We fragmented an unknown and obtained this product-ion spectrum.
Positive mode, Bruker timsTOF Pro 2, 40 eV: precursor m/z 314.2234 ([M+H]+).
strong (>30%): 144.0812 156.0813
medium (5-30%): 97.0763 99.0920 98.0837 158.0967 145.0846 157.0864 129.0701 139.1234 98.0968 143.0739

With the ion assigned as [M+H]+, the free molecule has mass 314.2234 - 1.0073 = 313.2161.
Candidate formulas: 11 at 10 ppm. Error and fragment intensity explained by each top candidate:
C16H28FN3O2 -1.4 ppm, 30%
C19H27N3O +2.3 ppm, 92%
C9H25F2N9O +3.5 ppm, 79%
C12H24FN9 +7.2 ppm, 28%
C16H31N3OS -8.5 ppm, 26%
Looks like C19H27N3O is the answer: fragments fit, +2.3 ppm, RDBE 8.
Main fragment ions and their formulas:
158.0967 C11H12N+, loss of C8H16N2O
156.0813 C11H10N+, loss of C8H18N2O
144.0812 C10H10N+, loss of C9H18N2O
143.0739 C10H9N+, loss of C9H19N2O
139.1234 C8H15N2+, loss of C11H13NO
99.0920 C5H11N2+, loss of C14H17NO
98.0968 C6H12N+, loss of C13H16N2O
98.0837 C5H10N2+, loss of C14H18NO
97.0763 C5H9N2+, loss of C14H19NO
Structural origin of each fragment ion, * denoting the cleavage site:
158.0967 *Cc1cc(C)nc2ccccc12
156.0813 *Cc1cc(C)nc2ccccc12
144.0812 *c1cc(C)nc2ccccc12
143.0739 *c1cc(C)nc2ccccc12
Taken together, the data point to Cc1cc(CN2CCN(CC(C)(C)O)CC2)c2ccccc2n1 (C19H27N3O).
